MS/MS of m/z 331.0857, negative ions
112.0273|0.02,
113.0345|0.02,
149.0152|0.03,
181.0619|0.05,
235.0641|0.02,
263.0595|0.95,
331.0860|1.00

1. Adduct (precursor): [M-H]-
2. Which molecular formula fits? C17H17ClN2O3
3. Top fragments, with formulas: 263.0595 C13H12ClN2O2-, 181.0619 C8H9N2O3-
4. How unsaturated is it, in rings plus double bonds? 10
5. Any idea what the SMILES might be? CC(NC(=O)c1ccco1)C(=O)NC1CCc2c(Cl)cccc21
6. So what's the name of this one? N-(4-chloro-2,3-dihydro-1H-inden-1-yl)-2-[(furan-2-yl)formamido]propanamide
7. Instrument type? Bruker timsTOF Pro 2
8. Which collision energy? 20 eV
9. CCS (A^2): 180.1
